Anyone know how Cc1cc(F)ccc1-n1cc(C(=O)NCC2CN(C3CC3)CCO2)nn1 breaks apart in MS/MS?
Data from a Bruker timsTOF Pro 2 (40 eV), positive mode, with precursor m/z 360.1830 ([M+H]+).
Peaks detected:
98.097 : 26 "C6H12N+"
136.057 : 39
138.092 : 35
140.108 : 37 "C8H14NO+"
148.057 : 75
150.072 : 73
176.051 : 100
179.099 : 35
Collision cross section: 196.6
